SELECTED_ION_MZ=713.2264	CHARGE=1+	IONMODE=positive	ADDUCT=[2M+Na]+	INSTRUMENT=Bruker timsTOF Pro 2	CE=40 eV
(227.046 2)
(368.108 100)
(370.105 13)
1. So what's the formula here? C14H23N3O3S2
2. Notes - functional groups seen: sulfonamide; urea; piperidine; thiophene
3. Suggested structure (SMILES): CC(c1cccs1)N(C)C(=O)NC1CCN(S(C)(=O)=O)CC1
